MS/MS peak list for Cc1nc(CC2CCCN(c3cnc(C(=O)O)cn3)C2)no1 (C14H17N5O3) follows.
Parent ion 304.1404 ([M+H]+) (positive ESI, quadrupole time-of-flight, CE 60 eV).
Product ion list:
- Big peaks: 81.0704 / 91.0548 / 93.0575 / 94.0653 / 108.0817 / 162.1036
- Mid-size peaks: 77.0392 / 79.0554 / 80.0504 / 95.0605 / 95.0744 / 123.0562
